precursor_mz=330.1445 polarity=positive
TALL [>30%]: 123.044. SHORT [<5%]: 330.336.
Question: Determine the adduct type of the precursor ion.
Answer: [M+H]+
Question: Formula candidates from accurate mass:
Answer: C14H23ClF3NO2 (+0.9 ppm), C17H19N3O4 (-1.0 ppm), C12H20ClN7O2 (+1.6 ppm), C11H28N3O2PS2 (+3.5 ppm), C14H20FN3O5 (-4.5 ppm); 23 CHNOPSFCl formulas within 5 ppm
Question: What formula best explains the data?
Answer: C17H19N3O4
Question: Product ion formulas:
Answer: 123.044 C7H7O2+
Question: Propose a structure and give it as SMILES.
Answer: Cc1cc(C(=O)N2CCN(C(=O)c3ncccc3O)CC2)c(C)o1
Question: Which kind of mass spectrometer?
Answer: Orbitrap ID-X
Question: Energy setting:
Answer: NCE 30%
